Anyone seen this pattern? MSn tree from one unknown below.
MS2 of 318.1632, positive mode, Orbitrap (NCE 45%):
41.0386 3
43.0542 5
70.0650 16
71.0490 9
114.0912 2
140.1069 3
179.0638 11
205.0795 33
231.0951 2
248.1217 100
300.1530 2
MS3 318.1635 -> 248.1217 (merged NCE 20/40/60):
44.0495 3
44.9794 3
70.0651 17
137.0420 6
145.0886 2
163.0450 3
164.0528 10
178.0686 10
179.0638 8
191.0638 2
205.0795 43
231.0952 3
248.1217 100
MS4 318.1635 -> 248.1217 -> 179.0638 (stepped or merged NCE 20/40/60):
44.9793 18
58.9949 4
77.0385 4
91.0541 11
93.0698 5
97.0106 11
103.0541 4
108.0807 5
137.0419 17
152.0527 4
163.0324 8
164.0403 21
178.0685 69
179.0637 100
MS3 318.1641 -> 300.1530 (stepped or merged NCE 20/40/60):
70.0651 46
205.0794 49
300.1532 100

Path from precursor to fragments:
C17H24N3OS+ -(C4H6O)-> C13H18N3S+ -(C4H7N)-> C9H11N2S+
C17H24N3OS+ -(H2O)-> C17H22N3S+
What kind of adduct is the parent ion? [M+H]+
Identify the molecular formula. C17H23N3OS
Top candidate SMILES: CCCC(=O)N1CCN(c2nc3cc(C)cc(C)c3s2)CC1
